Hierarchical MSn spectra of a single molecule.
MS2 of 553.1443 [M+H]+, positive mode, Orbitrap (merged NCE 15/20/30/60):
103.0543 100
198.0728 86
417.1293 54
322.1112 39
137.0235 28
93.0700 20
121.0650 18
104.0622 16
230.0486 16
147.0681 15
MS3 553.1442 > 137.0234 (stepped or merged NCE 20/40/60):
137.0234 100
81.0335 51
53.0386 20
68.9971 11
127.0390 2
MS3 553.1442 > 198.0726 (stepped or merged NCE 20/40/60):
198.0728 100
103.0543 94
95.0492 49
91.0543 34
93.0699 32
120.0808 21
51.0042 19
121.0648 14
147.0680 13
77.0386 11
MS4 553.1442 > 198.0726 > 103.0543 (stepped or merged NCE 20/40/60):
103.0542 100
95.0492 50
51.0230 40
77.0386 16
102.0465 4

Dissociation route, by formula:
C28H24ClF2N4O4+ -(C21H19ClF2N4O)-> C7H5O3+
C28H24ClF2N4O4+ -(C18H14ClN3O3)-> C10H10F2NO+ -(C2H3F2NO)-> C8H7+
- Which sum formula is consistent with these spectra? C28H23ClF2N4O4
- Structure, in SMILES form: Cc1cnc(Cl)nc1-c1ccc(N(Cc2ccc(CNC(=O)C(F)F)cc2)C(=O)c2ccc(O)cc2O)cc1
